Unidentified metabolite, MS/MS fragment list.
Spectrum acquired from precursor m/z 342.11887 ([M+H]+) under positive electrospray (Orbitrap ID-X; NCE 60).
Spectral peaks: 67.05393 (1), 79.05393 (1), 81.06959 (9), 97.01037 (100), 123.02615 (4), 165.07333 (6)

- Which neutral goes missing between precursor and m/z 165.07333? C6H11NO3S
- Formula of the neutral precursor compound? C16H23NO3S2
- Present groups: amide, sulfone, pyrrolidine, thiophene
- Which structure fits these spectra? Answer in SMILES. CS(=O)(=O)C1CCN(C(=O)C2(c3cccs3)CCCCC2)C1
